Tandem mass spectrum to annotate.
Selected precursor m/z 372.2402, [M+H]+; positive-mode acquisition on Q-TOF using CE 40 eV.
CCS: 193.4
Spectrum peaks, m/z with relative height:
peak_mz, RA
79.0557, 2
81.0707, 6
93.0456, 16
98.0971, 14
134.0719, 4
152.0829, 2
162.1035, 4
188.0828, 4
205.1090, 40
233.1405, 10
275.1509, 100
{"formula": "C20H29N5O2", "rdbe": "9", "groups": "amide, urea, pyrimidine", "smiles": "CC(=O)N(Cc1cncnc1)C1CCCN(C(=O)NC2C=CCCC2)CC1", "name": "N-(cyclohex-2-en-1-yl)-4-{N-[(pyrimidin-5-yl)methyl]acetamido}azepane-1-carboxamide"}
